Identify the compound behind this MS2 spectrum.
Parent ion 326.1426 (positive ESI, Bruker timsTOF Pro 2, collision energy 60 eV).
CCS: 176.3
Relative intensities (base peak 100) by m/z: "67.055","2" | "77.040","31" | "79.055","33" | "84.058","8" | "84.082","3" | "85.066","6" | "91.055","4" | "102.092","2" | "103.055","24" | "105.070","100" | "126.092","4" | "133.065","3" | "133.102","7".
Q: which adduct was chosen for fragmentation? [M+H]+. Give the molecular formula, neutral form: C16H23NO4S. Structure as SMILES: Cc1ccc(S(=O)(=O)C(C)C(=O)NCC2CCCO2)cc1C. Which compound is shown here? 2-(3,4-dimethylbenzenesulfonyl)-N-[(oxolan-2-yl)methyl]propanamide.
